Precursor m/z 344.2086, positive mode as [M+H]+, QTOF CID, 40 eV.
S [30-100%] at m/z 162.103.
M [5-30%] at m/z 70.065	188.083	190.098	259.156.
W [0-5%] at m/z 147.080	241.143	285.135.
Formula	C18H25N5O2
Smiles	Cc1nc2cc(NC(=O)C3CCCN3C(=O)NC(C)C)ccc2n1C
Name	(2S)-N2-(1,2-dimethyl-1H-1,3-benzodiazol-5-yl)-N1-(propan-2-yl)pyrrolidine-1,2-dicarboxamide
